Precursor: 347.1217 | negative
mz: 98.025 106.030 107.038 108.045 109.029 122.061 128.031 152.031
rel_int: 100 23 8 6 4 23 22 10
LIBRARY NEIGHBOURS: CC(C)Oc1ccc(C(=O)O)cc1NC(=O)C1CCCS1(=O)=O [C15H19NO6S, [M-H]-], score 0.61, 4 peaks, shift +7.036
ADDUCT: [M-H]-
NEUTRAL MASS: 348.1285
FORMULA: C18H18F2N2O3
FRAGMENTS: 152.031 C8H4F2N-, 128.031 C6H4F2N-, 122.061 C7H8NO-, 106.030 C6H4NO-, 98.025 C4H4NO2-
SMILES: C#CC(NC(=O)C1CC(=O)N(c2ccc(F)c(F)c2)C1)C1CCCO1
INSTRUMENT: Bruker timsTOF Pro 2
COLLISION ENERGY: 60 eV
CCS: 184.0
